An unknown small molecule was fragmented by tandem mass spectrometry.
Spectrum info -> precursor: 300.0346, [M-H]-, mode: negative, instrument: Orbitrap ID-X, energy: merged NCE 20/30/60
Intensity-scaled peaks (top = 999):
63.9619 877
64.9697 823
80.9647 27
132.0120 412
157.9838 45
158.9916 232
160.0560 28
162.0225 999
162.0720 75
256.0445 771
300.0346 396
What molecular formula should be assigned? C12H12FNO5S. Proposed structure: C1C2OCCN(S(=O)(=O)c3cc(F)cc(C(=O)O)c3)C12.
